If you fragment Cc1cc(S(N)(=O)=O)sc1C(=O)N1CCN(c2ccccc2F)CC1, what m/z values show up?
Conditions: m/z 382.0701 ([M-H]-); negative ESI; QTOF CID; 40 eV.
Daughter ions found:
Mass|I (%)
77.966|32
78.035|4
79.981|4
110.006|6
110.039|2
111.014|2
111.016|4
112.023|12
138.002|18
175.985|100
303.095|3
382.071|81
